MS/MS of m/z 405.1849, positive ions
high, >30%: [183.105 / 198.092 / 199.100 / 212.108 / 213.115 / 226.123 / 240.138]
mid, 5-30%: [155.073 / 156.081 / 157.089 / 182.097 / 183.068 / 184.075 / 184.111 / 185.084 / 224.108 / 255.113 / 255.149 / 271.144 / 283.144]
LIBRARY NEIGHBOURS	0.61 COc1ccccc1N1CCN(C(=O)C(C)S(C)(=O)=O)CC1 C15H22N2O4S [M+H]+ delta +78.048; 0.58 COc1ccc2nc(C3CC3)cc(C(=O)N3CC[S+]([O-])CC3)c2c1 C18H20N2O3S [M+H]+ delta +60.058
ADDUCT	[M+H]+
NEUTRAL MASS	404.1770
FORMULA	C21H28N2O4S
GROUPS	amide, sulfone, methoxy, benzene ring, pyridine
SMILES	CCN(C(=O)c1cc(C2CC2)nc2ccc(OC)cc12)C(C)CS(=O)(=O)CC
NAME	2-cyclopropyl-N-[1-(ethanesulfonyl)propan-2-yl]-N-ethyl-6-methoxyquinoline-4-carboxamide
INSTRUMENT	Bruker timsTOF Pro 2
COLLISION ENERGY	60 eV
CCS	195.1
